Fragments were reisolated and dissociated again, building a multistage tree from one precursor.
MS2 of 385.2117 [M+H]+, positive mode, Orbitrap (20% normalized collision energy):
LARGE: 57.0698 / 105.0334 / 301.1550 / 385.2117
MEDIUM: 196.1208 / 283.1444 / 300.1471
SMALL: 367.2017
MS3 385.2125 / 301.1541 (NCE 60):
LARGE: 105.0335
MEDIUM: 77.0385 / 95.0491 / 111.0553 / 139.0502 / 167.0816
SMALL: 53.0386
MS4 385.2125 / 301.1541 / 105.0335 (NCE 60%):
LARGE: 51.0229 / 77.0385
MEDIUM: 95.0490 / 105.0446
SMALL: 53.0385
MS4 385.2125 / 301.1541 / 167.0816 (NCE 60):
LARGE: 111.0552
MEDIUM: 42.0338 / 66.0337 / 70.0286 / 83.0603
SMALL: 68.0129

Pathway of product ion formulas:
C22H29N2O4+, minus C5H8O gives C17H21N2O3+, minus C10H16N2O2 gives C7H5O+
Best-fit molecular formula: C22H28N2O4
Candidate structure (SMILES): CCOc1cc(NC(=O)C(C)(C)C)c(OCC)cc1NC(=O)c1ccccc1
